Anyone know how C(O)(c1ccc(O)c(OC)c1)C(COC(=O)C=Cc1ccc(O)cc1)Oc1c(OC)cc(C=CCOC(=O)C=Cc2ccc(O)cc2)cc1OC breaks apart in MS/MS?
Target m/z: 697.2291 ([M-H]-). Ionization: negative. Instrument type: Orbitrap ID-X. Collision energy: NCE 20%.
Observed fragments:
119.050 ... 7.3 <C8H7O->, 145.029 ... 84.2 <C9H5O2->, 162.032 ... 7.6 <C9H6O3->, 163.040 ... 100.0 <C9H7O3->
